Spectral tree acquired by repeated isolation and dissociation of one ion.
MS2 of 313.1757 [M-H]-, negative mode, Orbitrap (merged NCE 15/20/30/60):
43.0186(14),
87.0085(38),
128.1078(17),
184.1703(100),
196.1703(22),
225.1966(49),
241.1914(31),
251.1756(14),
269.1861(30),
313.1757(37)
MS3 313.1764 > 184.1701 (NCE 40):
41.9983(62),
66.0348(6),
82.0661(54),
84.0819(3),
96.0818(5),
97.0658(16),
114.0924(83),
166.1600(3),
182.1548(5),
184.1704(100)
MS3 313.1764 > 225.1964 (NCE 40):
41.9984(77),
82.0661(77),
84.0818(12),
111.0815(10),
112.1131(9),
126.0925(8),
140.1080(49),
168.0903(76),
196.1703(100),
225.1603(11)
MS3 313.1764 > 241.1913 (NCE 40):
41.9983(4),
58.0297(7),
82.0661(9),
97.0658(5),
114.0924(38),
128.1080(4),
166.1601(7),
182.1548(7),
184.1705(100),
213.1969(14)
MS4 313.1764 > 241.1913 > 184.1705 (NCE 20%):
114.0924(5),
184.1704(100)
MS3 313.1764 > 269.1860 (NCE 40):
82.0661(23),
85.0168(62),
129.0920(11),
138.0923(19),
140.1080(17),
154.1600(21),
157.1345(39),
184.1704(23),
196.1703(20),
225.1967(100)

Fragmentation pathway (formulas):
C15H25N2O5- -(C4H3NO4)-> C11H22NO-
C15H25N2O5- -(C2O4)-> C13H25N2O-
C15H25N2O5- -(C2O3)-> C13H25N2O2- -(C2H3NO)-> C11H22NO-
C15H25N2O5- -(CO2)-> C14H25N2O3-
Q: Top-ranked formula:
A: C15H26N2O5
Q: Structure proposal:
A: CC(C)CCNC(=O)C(CC(C)C)NC(=O)C1OC1C(=O)O
Q: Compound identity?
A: e-64c
